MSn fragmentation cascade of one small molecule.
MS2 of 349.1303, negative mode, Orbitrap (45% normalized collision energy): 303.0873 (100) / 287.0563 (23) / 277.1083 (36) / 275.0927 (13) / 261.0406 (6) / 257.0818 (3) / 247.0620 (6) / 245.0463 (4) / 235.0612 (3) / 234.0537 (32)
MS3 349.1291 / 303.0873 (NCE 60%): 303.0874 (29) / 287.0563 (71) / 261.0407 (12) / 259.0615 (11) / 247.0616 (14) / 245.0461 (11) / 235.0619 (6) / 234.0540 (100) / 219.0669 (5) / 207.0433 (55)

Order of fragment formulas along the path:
C19H17N4O3-, minus C2H6O gives C17H11N4O2-
Q: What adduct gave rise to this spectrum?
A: [M-H]-
Q: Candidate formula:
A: C19H18N4O3
Q: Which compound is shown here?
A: JAK3-IN-6
Q: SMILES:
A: C=C(C)C(=O)Nc1cccc(-c2ncnc3[nH]cc(C(=O)OCC)c23)c1
